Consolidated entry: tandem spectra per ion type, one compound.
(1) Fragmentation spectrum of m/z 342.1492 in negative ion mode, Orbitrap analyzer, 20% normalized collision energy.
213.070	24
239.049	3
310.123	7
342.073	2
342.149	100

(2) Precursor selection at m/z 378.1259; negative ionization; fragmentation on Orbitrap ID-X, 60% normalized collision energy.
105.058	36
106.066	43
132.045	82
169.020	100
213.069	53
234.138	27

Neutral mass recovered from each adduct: 343.1565 from 342.1492 as [M-H]-, 343.1565 from 378.1259 as [M+Cl]-.
Q: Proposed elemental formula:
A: C15H25N3O4S
Q: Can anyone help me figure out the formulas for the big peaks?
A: from the [M+Cl]- precursor, 132.045 C8H6NO-; 106.066 C7H8N-; 105.058 C7H7N-
Q: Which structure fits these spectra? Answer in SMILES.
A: COCCCN(C)C(=O)Nc1ccc(S(=O)(=O)N(C)C)c(C)c1
